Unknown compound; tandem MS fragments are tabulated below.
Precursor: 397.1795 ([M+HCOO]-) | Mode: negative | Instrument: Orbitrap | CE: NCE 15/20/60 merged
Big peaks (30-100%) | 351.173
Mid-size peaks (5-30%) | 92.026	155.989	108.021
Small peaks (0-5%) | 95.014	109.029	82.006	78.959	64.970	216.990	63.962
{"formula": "C18H28N2O3S", "smiles": "CC1CCN(CCC2CCCN2S(=O)(=O)c2cccc(O)c2)CC1"}
